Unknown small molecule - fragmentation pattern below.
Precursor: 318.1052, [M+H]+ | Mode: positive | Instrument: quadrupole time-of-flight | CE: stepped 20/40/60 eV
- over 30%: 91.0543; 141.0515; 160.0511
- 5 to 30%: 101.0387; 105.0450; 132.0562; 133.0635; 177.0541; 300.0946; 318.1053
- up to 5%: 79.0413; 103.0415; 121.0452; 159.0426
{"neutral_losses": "H2O (water) to 300.0946", "formula": "C16H13F2N3O2", "smiles": "c1cc(C(F)F)ccc1CNc1ccc2[nH]nc(C(=O)O)c2c1"}
